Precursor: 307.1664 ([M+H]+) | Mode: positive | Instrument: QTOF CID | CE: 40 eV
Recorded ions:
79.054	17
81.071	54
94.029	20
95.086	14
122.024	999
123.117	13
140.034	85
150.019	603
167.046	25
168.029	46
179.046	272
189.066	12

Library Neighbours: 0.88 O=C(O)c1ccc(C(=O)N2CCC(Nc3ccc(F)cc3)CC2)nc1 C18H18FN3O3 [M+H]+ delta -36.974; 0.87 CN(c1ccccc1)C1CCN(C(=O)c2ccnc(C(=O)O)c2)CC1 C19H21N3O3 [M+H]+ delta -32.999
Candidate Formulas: C9H19F5N6 (0.0 ppm), C16H22N2O4 (+3.8 ppm), C11H23ClN6O2 (+6.6 ppm); 26 CHNOPSFCl formulas within 10 ppm
Formula: C16H22N2O4
Fragments: 179.046 C8H7N2O3+; 150.019 C7H4NO3+; 122.024 C6H4NO2+
Smiles: CC(C)(CNC(=O)c1ccc(C(=O)O)cn1)C1CCCCO1
